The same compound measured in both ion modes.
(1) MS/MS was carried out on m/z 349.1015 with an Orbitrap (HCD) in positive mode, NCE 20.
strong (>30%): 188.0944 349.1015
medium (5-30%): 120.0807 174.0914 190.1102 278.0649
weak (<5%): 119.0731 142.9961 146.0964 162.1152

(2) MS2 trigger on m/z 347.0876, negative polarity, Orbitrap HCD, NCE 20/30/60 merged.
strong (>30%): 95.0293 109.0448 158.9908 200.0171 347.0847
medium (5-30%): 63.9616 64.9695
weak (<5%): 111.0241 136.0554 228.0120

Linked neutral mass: 348.0942 from 349.1015 as [M+H]+; 348.0949 from 347.0876 as [M-H]-
- Assigned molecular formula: C17H17FN2O3S
- Translate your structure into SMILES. c1cc(C)ccc1N1CCC(NS(=O)(=O)c2cccc(F)c2)C1=O
- Proper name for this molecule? 3-FLUORO-N-[1-(4-METHYLPHENYL)-2-OXOPYRROLIDIN-3-YL]BENZENE-1-SULFONAMIDE
